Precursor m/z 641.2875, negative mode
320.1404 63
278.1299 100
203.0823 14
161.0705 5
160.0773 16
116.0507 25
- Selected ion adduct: [2M-H]-
- Mass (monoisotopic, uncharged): 321.1477
- Provide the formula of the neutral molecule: C19H19N3O2
- Structure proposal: CC(=O)Nc1cccc(C(C)NC(=O)c2cc3ccccc3[nH]2)c1
- Instrument: Bruker timsTOF Pro 2
- Energy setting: 60 eV
- Collision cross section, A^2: 237.6
